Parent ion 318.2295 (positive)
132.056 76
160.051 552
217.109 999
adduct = [M+H]+
neutral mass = 317.2216
formula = C17H27N5O
precursor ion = C17H28N5O+
fragments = 217.109 C11H13N4O+, 160.051 C8H6N3O+, 132.056 C7H6N3+
groups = amide, tertiary amine, pyridine, imidazole
name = N-{2-[bis(propan-2-yl)amino]ethyl}-N,3-dimethyl-3H-imidazo[4,5-b]pyridine-6-carboxamide
smiles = CC(C)N(CCN(C)C(=O)c1cnc2c(c1)ncn2C)C(C)C
instrument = Bruker timsTOF Pro 2
collision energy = 40 eV
ccs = 180.6
